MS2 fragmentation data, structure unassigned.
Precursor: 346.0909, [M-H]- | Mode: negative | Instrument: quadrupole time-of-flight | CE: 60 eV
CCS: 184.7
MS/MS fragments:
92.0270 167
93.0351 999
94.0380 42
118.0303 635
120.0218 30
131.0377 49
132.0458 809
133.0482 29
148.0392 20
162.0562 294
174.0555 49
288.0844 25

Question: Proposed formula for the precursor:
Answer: C15H15F3NO5-
Question: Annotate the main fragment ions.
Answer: 162.0562 C9H8NO2-; 132.0458 C8H6NO-; 118.0303 C7H4NO-; 93.0351 C6H5O-; 92.0270 C6H4O-
Question: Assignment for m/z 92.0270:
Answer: C6H4O-
Question: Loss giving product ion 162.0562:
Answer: C6H7F3O3
Question: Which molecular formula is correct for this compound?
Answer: C15H16F3NO5
Question: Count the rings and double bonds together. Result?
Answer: 7
Question: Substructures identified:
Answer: carboxylic acid; amide; benzene ring; morpholine; trifluoromethyl
Question: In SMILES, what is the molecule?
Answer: O=C(O)COc1ccc(C(=O)N2CCOCC2CC(F)(F)F)cc1
Question: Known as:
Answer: 2-{4-[3-(2,2,2-trifluoroethyl)morpholine-4-carbonyl]phenoxy}acetic acid
